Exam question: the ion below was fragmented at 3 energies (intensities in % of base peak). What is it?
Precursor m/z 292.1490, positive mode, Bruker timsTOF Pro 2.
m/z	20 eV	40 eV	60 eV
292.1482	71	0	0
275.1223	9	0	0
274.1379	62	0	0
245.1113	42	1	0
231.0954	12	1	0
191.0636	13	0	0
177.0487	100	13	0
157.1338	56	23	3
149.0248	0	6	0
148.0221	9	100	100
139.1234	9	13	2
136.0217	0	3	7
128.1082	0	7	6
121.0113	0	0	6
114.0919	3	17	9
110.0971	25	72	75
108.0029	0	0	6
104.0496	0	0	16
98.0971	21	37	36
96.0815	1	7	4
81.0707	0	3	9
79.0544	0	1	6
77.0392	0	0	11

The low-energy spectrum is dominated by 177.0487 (C9H9N2S+), the high-energy spectrum by 148.0221 (C8H6NS+).
What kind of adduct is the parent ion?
[M+H]+
Label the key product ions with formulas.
274.1379 C15H20N3S+; 245.1113 C14H17N2S+; 231.0954 C13H15N2S+; 191.0636 C10H11N2S+; 177.0487 C9H9N2S+; 157.1338 C8H17N2O+; 148.0221 C8H6NS+; 139.1234 C8H15N2+
Give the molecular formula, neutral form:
C15H21N3OS
Annotation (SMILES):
NCCC1(O)CCN(Cc2nc3ccccc3s2)CC1
Can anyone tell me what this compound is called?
4-(2-aminoethyl)-1-[(1,3-benzothiazol-2-yl)methyl]piperidin-4-ol
